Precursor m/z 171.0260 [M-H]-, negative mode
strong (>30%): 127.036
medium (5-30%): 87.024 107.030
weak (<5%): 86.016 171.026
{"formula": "C8H6F2O2", "fragments": "127.036 C7H5F2-; 107.030 C7H4F-; 87.024 C7H3-", "neutral_losses": "CO2 (carbon dioxide) to 127.036", "groups": "carboxylic acid; benzene ring; aryl fluoride", "smiles": "O=C(O)Cc1ccc(F)c(F)c1", "name": "3,4-Difluorophenylacetic acid", "instrument": "Orbitrap ID-X, MSn scans merged into one pseudo-MS2", "collision_energy": "merged NCE 15/20/40/60"}
